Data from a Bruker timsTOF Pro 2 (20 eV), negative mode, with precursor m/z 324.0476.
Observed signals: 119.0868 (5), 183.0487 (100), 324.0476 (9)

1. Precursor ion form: [M-H]-
2. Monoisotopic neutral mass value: 325.0539
3. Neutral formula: C15H16ClNO3S
4. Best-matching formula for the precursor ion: C15H15ClNO3S-
5. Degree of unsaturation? 8
6. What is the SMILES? c1(C)cc(C)cc(C)c1S(=O)(=O)Nc1cc(Cl)ccc1O
